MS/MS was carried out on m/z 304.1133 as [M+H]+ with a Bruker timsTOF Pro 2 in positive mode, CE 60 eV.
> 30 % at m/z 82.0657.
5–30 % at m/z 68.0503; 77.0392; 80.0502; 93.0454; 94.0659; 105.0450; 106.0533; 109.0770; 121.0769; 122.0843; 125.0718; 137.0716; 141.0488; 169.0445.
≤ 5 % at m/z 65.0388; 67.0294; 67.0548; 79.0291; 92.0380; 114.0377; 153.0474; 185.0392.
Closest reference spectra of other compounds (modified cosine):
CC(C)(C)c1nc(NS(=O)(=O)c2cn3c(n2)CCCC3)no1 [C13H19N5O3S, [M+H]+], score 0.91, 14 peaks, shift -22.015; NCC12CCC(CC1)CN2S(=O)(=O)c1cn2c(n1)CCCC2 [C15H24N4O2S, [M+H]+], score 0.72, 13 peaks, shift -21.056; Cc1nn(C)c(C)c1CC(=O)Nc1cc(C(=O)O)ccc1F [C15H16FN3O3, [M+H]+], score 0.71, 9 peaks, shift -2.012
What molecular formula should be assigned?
C12H18FN3O3S
The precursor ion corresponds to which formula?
C12H19FN3O3S+
Main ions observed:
122.0843 C7H10N2+, 105.0450 C6H5N2+, 82.0657 C5H8N+, 77.0392 C3H6FO+, 68.0503 C4H6N+
Which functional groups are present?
alcohol, sulfonamide, pyrrolidine, imidazole
Structural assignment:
c1c(S(=O)(=O)N2CCC(F)(CO)C2)nc2n1CCCC2
